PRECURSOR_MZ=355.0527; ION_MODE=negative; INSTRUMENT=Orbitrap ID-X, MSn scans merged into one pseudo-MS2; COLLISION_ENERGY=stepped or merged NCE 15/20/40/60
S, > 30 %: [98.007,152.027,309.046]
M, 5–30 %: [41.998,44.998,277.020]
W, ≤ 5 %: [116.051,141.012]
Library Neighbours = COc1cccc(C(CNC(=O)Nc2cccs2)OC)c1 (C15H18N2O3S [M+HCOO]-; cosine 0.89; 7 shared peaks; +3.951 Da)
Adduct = [M+HCOO]-
Formula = C14H15ClN2O2S
Fragments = 309.046 C14H14ClN2O2S-; 277.020 C13H10ClN2OS-; 152.027 C8H7ClN-; 98.007 C4H4NS-; 41.998 CNO-
Smiles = N(C(=O)NCC(OC)c1ccccc1Cl)c1cccs1
